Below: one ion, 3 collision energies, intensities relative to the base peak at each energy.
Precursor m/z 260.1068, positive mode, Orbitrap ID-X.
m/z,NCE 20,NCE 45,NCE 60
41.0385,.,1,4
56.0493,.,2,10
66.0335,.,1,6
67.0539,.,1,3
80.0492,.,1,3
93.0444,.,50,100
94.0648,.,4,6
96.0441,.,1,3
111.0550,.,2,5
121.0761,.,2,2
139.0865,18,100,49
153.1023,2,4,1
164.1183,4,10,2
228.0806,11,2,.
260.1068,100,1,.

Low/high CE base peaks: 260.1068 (C10H18N3O3S+) / 93.0444 (C5H5N2+).
{"adduct": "[M+H]+", "fragments": "228.0806 C9H14N3O2S+; 139.0865 C7H11N2O+; 93.0444 C5H5N2+; 56.0493 C3H6N+", "formula": "C10H17N3O3S", "smiles": "CCNS(=O)(=O)c1cc(NCCOC)ccn1"}
